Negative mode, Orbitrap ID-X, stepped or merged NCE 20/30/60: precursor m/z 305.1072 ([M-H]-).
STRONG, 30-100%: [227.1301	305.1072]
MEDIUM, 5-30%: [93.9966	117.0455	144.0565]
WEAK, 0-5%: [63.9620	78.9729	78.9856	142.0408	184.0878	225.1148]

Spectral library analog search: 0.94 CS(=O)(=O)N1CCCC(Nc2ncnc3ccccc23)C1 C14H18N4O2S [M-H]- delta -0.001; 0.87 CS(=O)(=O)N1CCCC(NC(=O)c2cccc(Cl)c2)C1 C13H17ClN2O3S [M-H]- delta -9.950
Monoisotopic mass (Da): 306.1150
Neutral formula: C14H18N4O2S
The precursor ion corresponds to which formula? C14H17N4O2S-
Rings/DBs: 8
2D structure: CS(=O)(=O)N1CCC(CNc2ncnc3ccccc23)C1
